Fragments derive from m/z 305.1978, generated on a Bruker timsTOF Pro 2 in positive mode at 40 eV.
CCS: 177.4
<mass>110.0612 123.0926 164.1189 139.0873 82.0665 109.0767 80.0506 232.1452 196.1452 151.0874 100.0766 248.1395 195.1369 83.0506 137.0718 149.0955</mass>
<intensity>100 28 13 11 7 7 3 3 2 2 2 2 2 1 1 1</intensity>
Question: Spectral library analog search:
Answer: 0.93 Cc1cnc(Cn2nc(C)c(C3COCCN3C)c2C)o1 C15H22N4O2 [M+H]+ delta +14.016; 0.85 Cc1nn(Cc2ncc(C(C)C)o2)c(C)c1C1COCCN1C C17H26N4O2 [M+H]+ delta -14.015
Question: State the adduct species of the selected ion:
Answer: [M+H]+
Question: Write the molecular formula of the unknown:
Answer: C16H24N4O2
Question: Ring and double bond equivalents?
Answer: 7
Question: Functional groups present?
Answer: tertiary amine, morpholine, pyrazole
Question: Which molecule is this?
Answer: 3-{1-[(5-ethyl-1,3-oxazol-2-yl)methyl]-3,5-dimethyl-1H-pyrazol-4-yl}-4-methylmorpholine
Question: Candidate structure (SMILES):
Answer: CCc1cnc(Cn2nc(C)c(C3COCCN3C)c2C)o1
